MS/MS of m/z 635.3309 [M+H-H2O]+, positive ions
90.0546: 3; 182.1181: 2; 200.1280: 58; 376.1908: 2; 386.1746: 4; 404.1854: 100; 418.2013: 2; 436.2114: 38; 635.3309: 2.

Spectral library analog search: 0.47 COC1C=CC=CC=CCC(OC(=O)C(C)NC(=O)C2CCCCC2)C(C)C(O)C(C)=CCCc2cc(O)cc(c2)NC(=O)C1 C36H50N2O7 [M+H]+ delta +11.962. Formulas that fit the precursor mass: C25H49F4N6O7P (+0.8 ppm), C32H52F4N2O3S2 (-2.1 ppm), C36H48N2O9 (-2.7 ppm), C27H52F4N4O5S2 (+4.1 ppm); 288 CHNOPSFCl formulas within 5 ppm. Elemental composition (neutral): C36H48N2O9. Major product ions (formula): 436.2114 C26H30NO5+; 404.1854 C25H26NO4+; 386.1746 C25H24NO3+; 200.1280 C10H18NO3+. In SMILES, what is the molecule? COC1C=CC=CC=CCC(OC(=O)C(C)NC(=O)C2CCCCC2)C(C)C(O)C(C)=CCCC2=C(O)C(=O)C=C(NC(=O)C1)C2=O. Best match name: Hydroxymycotrienin A. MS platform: Orbitrap ID-X. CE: NCE 15.
